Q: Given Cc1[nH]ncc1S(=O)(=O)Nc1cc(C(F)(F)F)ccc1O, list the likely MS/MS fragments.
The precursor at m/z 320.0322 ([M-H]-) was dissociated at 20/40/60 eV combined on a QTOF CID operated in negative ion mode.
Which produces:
145.0080 100
81.0464 49
237.9795 46
154.0116 29
320.0336 25
300.0264 17
174.0166 6
134.0044 2
216.0578 2
